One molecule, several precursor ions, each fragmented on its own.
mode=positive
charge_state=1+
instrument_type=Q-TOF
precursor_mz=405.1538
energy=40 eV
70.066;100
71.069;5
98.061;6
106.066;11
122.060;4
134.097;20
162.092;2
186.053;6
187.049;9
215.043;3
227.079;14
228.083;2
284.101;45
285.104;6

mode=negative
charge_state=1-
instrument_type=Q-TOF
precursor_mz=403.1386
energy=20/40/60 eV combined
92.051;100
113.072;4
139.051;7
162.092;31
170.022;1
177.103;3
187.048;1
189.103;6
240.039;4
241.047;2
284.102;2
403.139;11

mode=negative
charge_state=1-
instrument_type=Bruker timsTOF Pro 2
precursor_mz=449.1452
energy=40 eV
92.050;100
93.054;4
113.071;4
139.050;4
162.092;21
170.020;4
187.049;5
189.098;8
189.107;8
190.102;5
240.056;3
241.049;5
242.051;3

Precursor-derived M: 404.1465 from 405.1538 as [M+H]+; 404.1459 from 403.1386 as [M-H]-; 404.1470 from 449.1452 as [M+HCOO]-.
FORMULA: C20H19F3N4O2
FRAGMENTS: from the [M+HCOO]- precursor, 187.049 C8H6F3N2-; 162.092 C10H12NO-; 113.071 C5H9N2O-; 92.050 C6H6N-
SMILES: FC(F)(F)c1cccc(-c2noc(CNC(C)(C)C(=O)Nc3ccccc3)n2)c1
